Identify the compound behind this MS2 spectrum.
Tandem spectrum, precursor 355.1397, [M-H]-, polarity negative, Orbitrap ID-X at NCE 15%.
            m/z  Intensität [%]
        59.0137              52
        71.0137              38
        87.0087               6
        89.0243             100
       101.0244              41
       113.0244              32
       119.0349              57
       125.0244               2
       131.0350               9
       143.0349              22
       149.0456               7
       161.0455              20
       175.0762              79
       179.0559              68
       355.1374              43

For [M-H]- the neutral molecule weighs 355.1397 + 1.0073 = 356.1470.
For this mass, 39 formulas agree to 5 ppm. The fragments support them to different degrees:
C17H24O8 -0.4 ppm, 100%
C12H25ClN4O6 +2.0 ppm, 85%
C10H24N6O6S -2.3 ppm, 85%
C14H25FO9 -3.6 ppm, 85%
C10H21FN6O7 +3.9 ppm, 100%
Equal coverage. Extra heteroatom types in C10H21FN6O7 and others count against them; C17H24O8 stands (-0.4 ppm, RDBE 6).
Annotated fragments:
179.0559 C6H11O6-, loss of C11H12O2
175.0762 C11H11O2-, loss of a hexose (C6H12O6)
119.0349 C4H7O4-, loss of C13H16O4
101.0244 C4H5O3-, loss of C13H18O5
89.0243 C3H5O3-, loss of C14H18O5
71.0137 C3H3O2-, loss of C14H20O6
59.0137 C2H3O2-, loss of C15H20O6; acetate or sugar cross-ring ion
Annotation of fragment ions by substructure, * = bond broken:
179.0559 *OC1OC(CO)C(O)C(O)C1O
175.0762 *C(CCc1ccccc1)CC(=O)O
119.0349 *OC(CO)C(O)C(*)O
101.0244 *CC(CC(=O)O)O*
Identified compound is (3R)-5-phenyl-3-[(2R,3R,4S,5S,6R)-3,4,5-trihydroxy-6-(hydroxymethyl)oxan-2-yl]oxypentanoic acid; C17H24O8; O=C(O)CC(CCc1ccccc1)OC1OC(CO)C(O)C(O)C1O
Ontology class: Fatty acyl glycosides
